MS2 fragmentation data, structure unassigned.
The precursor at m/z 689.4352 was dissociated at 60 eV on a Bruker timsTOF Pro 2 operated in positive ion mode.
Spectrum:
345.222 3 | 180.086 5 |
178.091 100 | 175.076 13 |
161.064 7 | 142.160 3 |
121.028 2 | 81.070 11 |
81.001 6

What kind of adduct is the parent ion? [2M+H]+
Provide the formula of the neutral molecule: C17H32N2O3S
Name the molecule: 3-[(2-ethylcyclohexyl)methyl]-1-[(1s,4s)-4-methanesulfonylcyclohexyl]urea
Proposed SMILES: CCC1CCCCC1CNC(=O)NC1CCC(S(C)(=O)=O)CC1
